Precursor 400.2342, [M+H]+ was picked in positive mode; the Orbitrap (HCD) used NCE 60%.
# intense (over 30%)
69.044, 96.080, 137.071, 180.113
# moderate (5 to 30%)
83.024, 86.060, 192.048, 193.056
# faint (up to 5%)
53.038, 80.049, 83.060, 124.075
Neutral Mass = 399.2270
Formula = C21H29N5O3
Fragments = 180.113 C9H14N3O+; 137.071 C7H9N2O+; 96.080 C6H10N+; 86.060 C4H8NO+; 83.024 C3H3N2O+; 80.049 C5H6N+; 69.044 C3H5N2+; 53.038 C4H5+
Rdbe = 10
Smiles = Cc1noc(C2CCN(CC(=O)Nc3ccccc3C(=O)NCC(C)C)CC2)n1
